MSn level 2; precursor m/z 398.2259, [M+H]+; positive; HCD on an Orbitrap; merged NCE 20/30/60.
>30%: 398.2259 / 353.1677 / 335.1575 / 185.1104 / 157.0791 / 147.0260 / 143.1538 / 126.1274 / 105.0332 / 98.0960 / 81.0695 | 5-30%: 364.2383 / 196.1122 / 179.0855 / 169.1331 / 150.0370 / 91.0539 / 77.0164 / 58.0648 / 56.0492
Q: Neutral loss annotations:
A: C2H7N (dimethylamine or ethylamine) to 353.1677
Q: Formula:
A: C23H31N3OS
Q: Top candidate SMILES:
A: CN(C)C1CCCCC1NC(=S)NC(c1ccccc1)C(O)c1ccccc1
